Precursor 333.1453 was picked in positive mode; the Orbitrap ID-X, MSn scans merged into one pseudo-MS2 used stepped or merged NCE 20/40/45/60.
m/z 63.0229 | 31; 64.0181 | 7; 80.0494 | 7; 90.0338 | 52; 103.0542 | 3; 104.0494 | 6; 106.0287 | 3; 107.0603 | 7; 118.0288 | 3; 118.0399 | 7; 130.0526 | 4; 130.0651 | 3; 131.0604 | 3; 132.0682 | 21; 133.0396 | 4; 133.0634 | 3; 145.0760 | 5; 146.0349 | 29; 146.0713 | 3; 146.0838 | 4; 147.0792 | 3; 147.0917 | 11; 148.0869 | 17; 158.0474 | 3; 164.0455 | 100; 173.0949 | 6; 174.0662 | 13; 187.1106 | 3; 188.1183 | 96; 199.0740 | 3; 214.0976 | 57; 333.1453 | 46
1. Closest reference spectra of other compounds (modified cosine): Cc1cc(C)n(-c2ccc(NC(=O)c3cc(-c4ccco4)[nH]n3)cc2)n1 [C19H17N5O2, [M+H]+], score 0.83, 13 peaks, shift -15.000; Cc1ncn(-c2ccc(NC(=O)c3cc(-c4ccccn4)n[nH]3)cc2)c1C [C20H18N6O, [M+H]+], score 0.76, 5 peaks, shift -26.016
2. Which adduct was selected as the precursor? [M+H]+
3. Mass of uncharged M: 332.1386
4. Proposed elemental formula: C18H16N6O
5. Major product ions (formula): 214.0976 C12H12N3O+, 188.1183 C11H14N3+, 146.0349 C7H4N3O+, 90.0338 C6H4N+, 80.0494 C5H6N+
6. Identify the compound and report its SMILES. Cc1cc(C)n(-c2ccc(NC(=O)c3[nH]nc4ncccc34)cc2)n1
